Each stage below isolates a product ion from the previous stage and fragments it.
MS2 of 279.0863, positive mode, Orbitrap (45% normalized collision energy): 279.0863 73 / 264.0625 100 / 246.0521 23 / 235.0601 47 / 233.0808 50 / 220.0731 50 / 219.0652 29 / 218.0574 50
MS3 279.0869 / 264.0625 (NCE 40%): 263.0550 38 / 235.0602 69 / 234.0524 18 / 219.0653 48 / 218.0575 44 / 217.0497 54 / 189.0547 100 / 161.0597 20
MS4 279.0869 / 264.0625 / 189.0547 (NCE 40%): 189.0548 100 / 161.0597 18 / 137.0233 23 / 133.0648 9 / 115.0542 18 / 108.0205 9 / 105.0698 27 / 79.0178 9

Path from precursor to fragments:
C14H15O6+, minus CH3 gives C13H12O6+, minus C2H3O3 gives C11H9O3+
adduct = [M+H]+
formula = C14H14O6
smiles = C(=O)(O)CCc1cc(=O)c2c(OC)cc(OC)cc2o1
